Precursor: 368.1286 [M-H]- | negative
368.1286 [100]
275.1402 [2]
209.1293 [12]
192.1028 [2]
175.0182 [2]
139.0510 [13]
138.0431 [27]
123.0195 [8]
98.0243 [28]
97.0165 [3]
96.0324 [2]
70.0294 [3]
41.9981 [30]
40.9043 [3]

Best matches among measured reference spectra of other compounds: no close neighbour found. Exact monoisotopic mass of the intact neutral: 369.1358. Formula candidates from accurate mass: C12H19F4N7S (0.0 ppm), C16H23N3O5S (+0.1 ppm), C24H19NO3 (-1.7 ppm), C9H17F6N7O2 (+2.9 ppm), C13H24FN3O6S (-3.0 ppm); 47 CHNOPSFCl formulas within 5 ppm. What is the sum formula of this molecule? C16H23N3O5S. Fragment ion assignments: 138.0431 C6H6N2O2-, 98.0243 C4H4NO2-, 41.9981 CNO-. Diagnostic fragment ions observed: 41.9981 = cyanate. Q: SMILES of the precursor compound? Cc1noc(C)c1S(=O)(=O)NC(=O)C1CC(=O)N(C2CCCCC2)C1. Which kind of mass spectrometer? Orbitrap ID-X. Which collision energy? NCE 20/45/60 merged.
